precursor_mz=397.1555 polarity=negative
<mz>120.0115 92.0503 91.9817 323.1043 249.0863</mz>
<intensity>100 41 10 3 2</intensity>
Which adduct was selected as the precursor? [M+HCOO]-
Empirical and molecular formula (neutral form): C16H24N4O3S
SMILES: O=C(NCCc1ccncc1)N1CCCC(N2CCCS2(=O)=O)C1
Instrument: Bruker timsTOF Pro 2
Energy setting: 40 eV
CCS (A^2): 191.1
